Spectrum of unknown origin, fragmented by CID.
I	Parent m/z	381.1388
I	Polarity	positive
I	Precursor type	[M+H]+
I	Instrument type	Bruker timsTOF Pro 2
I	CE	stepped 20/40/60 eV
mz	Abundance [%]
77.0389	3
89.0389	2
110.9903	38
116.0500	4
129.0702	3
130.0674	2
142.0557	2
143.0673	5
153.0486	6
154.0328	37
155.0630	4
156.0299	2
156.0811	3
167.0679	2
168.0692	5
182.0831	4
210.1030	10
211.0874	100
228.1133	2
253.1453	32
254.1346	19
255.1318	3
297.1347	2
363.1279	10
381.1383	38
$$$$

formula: C20H20N4O2S
smiles: O=C(NCCNC(=O)c1cc(C2CC2)nn1-c1ccccc1)c1cccs1
